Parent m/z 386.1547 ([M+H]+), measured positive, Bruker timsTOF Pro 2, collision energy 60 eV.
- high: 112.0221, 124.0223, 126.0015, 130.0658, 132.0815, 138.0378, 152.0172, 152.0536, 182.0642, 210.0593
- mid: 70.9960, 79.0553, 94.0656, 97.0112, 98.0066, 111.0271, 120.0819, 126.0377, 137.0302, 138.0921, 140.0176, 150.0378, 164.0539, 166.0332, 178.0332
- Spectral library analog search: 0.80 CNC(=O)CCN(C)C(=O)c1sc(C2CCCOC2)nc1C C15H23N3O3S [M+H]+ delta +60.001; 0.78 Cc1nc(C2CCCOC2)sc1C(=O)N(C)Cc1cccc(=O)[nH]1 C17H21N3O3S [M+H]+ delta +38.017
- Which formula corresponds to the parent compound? C20H23N3O3S
- Give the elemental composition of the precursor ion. C20H24N3O3S+
- Propose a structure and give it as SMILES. Cc1nc(C2CCCOC2)sc1C(=O)N1Cc2ccccc2CC1C(N)=O
